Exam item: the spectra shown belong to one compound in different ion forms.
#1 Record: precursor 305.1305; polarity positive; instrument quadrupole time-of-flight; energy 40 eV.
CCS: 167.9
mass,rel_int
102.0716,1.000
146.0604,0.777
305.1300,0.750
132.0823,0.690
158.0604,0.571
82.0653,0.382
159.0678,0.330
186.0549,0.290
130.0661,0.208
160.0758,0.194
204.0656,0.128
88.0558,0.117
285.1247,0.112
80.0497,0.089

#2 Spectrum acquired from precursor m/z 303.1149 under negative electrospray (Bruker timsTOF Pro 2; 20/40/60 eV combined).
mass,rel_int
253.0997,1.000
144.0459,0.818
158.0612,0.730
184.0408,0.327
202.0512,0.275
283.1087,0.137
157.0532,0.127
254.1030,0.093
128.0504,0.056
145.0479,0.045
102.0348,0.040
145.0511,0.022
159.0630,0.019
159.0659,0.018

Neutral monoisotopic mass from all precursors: 304.1232 from 305.1305 as [M+H]+, 304.1222 from 303.1149 as [M-H]-.
{"formula": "C16H17FN2O3", "fragments": "from the [M+H]+ precursor, 158.0604 C10H8NO+; 146.0604 C9H8NO+; 132.0823 C6H11FNO+; 102.0716 C5H9FN+; 82.0653 C5H8N+", "smiles": "O=C(Cn1ccc(=O)c2ccccc21)N1CC(F)CC1CO"}
